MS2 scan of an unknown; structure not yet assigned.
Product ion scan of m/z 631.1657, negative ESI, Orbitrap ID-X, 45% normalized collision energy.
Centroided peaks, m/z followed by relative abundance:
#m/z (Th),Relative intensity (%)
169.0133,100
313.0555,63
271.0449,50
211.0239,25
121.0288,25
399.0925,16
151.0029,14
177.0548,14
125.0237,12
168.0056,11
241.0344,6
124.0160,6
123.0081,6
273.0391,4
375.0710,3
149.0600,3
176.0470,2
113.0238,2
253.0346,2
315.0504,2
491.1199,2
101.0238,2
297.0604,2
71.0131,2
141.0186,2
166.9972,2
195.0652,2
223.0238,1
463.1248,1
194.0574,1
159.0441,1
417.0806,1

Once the [M-H]- adduct is accounted for, M = 631.1657 + 1.0073 = 632.1730 Da.
Accurate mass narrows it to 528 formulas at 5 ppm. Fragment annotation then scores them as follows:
C29H27F3N4O9 -0.1 ppm, 100%
C27H35ClF5O7P +0.1 ppm, 100%
C30H32O15 -1.8 ppm, 99%
Coverage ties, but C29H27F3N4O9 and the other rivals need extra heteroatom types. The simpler C30H32O15 is right (-1.8 ppm; RDBE 15).
Main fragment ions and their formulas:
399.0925 C17H19O11-, loss of C13H12O4
313.0555 C13H13O9-, loss of C17H18O6
271.0449 C11H11O8-, loss of C19H20O7
211.0239 C9H7O6-, loss of C21H24O9
177.0548 C10H9O3-, loss of C20H22O12
169.0133 C7H5O5-, loss of C23H26O10; gallate
151.0029 C7H3O4-, loss of C23H28O11
125.0237 C6H5O3-, loss of C24H26O12
121.0288 C7H5O2-, loss of C23H26O13
The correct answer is galloylpaeoniflorin, C30H32O15, SMILES CC12CC3(O)OC(O1)C1(COC(=O)c4ccccc4)C3CC21OC1OC(COC(=O)c2cc(O)c(O)c(O)c2)C(O)C(O)C1O.
